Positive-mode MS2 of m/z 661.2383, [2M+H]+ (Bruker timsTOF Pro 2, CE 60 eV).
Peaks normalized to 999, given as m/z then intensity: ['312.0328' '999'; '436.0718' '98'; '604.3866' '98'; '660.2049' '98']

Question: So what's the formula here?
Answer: C15H20ClFN2O3
